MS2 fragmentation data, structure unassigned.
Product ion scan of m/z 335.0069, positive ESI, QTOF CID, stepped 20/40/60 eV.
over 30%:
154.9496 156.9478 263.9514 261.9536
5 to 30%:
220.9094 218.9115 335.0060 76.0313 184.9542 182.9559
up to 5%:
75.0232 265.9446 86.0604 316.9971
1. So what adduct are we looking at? [M+H]+
2. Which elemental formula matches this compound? C11H15BrN2O3S
3. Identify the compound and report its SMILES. CNC(=O)CCN(C)S(=O)(=O)c1cccc(Br)c1
